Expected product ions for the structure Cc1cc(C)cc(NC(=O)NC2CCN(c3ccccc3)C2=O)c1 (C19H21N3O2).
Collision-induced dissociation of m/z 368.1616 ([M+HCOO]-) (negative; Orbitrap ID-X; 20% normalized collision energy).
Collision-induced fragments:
44.998 ... 100, 120.081 ... 3, 201.066 ... 23, 322.155 ... 45
